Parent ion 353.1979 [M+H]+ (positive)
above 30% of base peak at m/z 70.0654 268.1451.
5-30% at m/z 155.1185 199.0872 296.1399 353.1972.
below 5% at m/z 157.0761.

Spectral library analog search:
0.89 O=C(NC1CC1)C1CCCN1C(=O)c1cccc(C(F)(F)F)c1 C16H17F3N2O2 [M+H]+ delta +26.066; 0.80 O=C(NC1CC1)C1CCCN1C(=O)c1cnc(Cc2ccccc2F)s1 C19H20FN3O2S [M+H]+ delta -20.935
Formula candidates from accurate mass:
C17H25FN4O3 (-1.3 ppm), C20H24N4O2 (+2.0 ppm), C20H32OS2 (+3.3 ppm); 40 CHNOPSFCl formulas within 10 ppm
Provide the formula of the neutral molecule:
C20H24N4O2
What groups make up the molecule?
amide; benzene ring; pyrrolidine; pyrazole
Give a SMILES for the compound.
O=C(NC1CC1)C1CCCN1C(=O)CCc1cnn(-c2ccccc2)c1
MS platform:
Bruker timsTOF Pro 2
Collision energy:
20 eV
CCS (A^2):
182.7
